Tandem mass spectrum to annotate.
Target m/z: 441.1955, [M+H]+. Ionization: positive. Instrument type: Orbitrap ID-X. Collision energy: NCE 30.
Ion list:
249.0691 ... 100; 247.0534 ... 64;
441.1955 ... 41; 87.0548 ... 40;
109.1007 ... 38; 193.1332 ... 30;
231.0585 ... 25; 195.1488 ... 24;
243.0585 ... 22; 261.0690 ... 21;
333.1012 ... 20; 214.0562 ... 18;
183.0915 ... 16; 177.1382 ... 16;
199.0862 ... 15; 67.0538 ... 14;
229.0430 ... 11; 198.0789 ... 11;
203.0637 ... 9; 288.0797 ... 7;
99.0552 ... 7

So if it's [M+H]+, the molecule itself is 441.1955 - 1.0073 = 440.1882 Da.
Elemental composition C23H28N4O3S (0.0 ppm, RDBE 12), picked from 86 formulas within 5 ppm.
Annotated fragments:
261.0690 C13H13N2O2S+, loss of C10H16N2O
249.0691 C12H13N2O2S+, loss of C11H16N2O
247.0534 C12H11N2O2S+, loss of C11H18N2O
243.0585 C13H11N2OS+, loss of C10H18N2O2
231.0585 C12H11N2OS+, loss of C11H18N2O2
195.1488 C11H19N2O+, loss of C12H10N2O2S
193.1332 C11H17N2O+, loss of C12H12N2O2S
109.1007 C8H13+, loss of C15H16N4O3S
87.0548 C3H7N2O+, loss of C20H22N2O2S
Assigned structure Cc1ccc(N2CN(CC(=O)NCCC3=CCCCC3)S(=O)(=O)c3cccnc32)cc1; molecular formula C23H28N4O3S.
